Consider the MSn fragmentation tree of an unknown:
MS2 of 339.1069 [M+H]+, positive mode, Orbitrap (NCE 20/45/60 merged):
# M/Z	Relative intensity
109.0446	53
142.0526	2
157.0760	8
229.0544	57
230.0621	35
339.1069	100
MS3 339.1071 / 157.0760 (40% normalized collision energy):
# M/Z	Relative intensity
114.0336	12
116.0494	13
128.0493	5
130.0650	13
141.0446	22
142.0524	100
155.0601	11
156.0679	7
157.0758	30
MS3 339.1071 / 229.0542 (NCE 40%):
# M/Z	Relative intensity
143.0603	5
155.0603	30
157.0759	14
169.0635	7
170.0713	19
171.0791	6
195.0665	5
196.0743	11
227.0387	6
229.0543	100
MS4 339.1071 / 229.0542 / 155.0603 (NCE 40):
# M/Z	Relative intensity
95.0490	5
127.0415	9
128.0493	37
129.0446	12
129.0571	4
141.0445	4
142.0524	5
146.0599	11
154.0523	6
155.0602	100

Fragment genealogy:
C18H16FN4S+, minus C7H7F gives C11H9N4S+
FORMULA	C18H15FN4S
SMILES	Cn1c(SCc2ccc(F)cc2)nnc1-c1c[nH]c2ccccc12
